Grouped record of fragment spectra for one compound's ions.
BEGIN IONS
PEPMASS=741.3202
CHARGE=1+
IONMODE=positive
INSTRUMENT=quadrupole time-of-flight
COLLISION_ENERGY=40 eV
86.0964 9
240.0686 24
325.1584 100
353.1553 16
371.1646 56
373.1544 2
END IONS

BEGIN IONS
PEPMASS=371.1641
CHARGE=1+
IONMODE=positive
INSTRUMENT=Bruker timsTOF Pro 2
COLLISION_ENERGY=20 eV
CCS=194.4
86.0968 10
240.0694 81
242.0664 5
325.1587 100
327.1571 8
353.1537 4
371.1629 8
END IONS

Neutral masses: 370.1565 from 741.3202 as [2M+H]+, 370.1568 from 371.1641 as [M+H]+.
{"formula": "C17H26N2O5S", "fragments": "from the [M+H]+ precursor, 353.1537 C17H25N2O4S+; 325.1587 C16H25N2O3S+; 240.0694 C11H14NO3S+; 86.0968 C5H12N+", "smiles": "CCN(CC)S(=O)(=O)c1ccc(C(=O)NC(C(=O)O)C(C)(C)C)cc1"}
